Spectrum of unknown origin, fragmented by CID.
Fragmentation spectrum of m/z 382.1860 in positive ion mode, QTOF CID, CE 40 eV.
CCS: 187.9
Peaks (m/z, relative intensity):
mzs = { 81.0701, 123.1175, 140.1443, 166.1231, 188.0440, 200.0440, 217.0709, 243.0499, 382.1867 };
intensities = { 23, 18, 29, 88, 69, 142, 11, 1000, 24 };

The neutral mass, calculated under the [M+H]+ assumption, is 382.1860 - 1.0073 = 381.1787 Da.
Taking C18H22F3N5O from the 61 candidates at 10 ppm (+2.8 ppm error, RDBE 9).
Peak-by-peak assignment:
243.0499 C9H6F3N4O+, loss of C9H17N
200.0440 C8H5F3N3+, loss of C10H18N2O
188.0440 C7H5F3N3+, loss of C11H18N2O
166.1231 C10H16NO+, loss of C8H7F3N4
Likely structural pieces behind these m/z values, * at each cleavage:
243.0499 *C(=O)NCc1nnc2ccc(C(F)(F)F)cn12
200.0440 *Cc1nnc2ccc(C(F)(F)F)cn12
188.0440 *c1nnc2ccc(C(F)(F)F)cn12
166.1231 *C(=O)N1CCCC12CCCCC2
It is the C18H22F3N5O compound drawn as O=C(NCc1nnc2ccc(C(F)(F)F)cn12)N1CCCC12CCCCC2.
